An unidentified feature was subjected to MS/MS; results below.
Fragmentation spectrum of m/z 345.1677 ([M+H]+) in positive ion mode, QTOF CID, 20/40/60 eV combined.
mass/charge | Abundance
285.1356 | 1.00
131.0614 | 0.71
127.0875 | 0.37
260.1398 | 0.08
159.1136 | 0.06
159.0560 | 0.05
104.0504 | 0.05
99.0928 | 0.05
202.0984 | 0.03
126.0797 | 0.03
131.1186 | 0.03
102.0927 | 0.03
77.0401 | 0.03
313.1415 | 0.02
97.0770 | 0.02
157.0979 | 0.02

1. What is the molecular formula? C16H20N6O3
2. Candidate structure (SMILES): O=C(Cc1ccc(-n2cnnn2)cc1)N1CCN(CCOC)C(=O)C1
